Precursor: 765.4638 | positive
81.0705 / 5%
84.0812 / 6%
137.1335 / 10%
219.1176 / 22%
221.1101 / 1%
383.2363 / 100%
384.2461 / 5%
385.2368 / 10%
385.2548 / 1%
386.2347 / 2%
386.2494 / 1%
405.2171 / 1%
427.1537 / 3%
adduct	[2M+H]+
formula	C20H34N2O3S
smiles	O=C(C1CCC2CCCCC2C1)N1CCC(N2CCS(=O)(=O)CC2)CC1
instrument	Bruker timsTOF Pro 2
collision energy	stepped 20/40/60 eV
ccs	281.9
